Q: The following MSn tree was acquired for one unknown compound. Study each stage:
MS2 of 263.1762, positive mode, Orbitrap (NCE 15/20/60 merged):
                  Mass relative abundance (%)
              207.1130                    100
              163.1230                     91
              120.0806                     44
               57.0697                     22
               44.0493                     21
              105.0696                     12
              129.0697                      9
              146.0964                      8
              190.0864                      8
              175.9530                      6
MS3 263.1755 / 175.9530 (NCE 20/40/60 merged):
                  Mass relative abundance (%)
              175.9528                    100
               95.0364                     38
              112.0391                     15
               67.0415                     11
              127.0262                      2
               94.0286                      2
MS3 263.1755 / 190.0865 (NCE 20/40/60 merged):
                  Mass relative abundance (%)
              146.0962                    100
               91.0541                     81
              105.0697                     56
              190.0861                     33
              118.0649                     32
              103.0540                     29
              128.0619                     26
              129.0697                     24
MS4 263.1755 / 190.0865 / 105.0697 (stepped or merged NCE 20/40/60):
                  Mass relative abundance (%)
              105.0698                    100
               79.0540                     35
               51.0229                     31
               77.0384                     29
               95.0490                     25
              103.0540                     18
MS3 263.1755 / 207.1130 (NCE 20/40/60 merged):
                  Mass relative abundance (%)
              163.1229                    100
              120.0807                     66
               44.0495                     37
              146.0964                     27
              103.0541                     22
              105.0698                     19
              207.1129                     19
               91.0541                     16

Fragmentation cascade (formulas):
C15H23N2O2+, minus C4H11N gives C11H12NO2+, minus C3H3NO2 gives C8H9+
C15H23N2O2+, minus C4H8 gives C11H15N2O2+
Q: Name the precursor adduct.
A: [M+H]+
Q: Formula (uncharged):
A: C15H22N2O2
Q: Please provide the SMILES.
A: CC(C)(C)OC(=O)N1CCNC(c2ccccc2)C1
